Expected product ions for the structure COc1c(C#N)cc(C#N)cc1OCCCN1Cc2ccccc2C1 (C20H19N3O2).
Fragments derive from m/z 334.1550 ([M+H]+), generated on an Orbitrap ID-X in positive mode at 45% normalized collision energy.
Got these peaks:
(334.155 0.055)
(202.086 0.031)
(160.112 0.027)
(132.080 0.280)
(118.065 0.314)
(105.069 1.000)
